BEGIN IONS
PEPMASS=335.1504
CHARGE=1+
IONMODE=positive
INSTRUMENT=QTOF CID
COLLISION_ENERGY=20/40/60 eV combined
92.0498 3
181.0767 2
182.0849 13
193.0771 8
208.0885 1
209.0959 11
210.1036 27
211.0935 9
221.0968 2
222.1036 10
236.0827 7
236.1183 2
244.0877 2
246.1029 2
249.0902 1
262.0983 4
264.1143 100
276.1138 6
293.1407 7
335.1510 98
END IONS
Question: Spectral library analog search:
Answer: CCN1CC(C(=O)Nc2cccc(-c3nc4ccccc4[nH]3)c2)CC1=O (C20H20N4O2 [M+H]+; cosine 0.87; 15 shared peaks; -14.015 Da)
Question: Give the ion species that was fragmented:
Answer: [M+H]+
Question: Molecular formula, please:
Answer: C19H18N4O2
Question: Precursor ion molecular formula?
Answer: C19H19N4O2+
Question: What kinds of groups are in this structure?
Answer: amide, benzene ring, imidazole
Question: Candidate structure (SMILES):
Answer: CC(=O)N1CC(C(=O)Nc2cccc(-c3nc4ccccc4[nH]3)c2)C1
